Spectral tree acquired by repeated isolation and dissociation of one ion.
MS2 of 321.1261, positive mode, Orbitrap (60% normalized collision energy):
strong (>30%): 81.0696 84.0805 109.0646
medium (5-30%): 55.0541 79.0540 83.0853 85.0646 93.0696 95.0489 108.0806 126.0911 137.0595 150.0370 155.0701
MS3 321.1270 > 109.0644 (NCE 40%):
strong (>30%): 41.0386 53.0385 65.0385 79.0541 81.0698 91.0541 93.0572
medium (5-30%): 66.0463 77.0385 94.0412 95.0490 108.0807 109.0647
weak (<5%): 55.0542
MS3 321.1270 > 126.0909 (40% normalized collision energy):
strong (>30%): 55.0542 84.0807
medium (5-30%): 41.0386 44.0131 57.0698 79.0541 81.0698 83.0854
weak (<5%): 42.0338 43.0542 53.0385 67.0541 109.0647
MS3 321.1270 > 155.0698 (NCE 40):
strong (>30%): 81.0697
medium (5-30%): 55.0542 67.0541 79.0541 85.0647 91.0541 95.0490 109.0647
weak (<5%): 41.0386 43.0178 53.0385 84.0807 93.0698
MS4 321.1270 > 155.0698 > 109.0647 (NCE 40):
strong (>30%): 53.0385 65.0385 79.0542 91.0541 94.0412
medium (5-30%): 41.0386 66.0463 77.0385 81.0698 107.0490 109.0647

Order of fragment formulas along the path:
C16H21N2O3S+ -(C9H12N2O2S)-> C7H9O+
C16H21N2O3S+ -(C9H9NO2S)-> C7H12NO+
C16H21N2O3S+ -(C8H10N2S)-> C8H11O3+ -(CH2O2)-> C7H9O+
Ion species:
[M+H]+
Composition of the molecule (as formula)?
C16H20N2O3S
Structure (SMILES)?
Cc1cccc(NC(=S)NC(=O)CC2CC(C)(C)OC2=O)c1
Proper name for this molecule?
N-[(5,5-dimethyl-2-oxotetrahydrofuran-3-yl)acetyl]-N'-(3-methylphenyl)thiourea
